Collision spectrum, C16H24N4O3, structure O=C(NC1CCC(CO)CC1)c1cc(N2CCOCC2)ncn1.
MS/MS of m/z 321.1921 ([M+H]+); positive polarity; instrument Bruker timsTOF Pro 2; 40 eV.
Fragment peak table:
- large (30-100%): 137.0717 209.1039 [C9H13N4O2+]
- medium (5-30%): 95.0863 [C7H11+] 191.0933 [C9H11N4O+]
- small (0-5%): 67.0550 [C5H7+] 93.0708 [C7H9+]
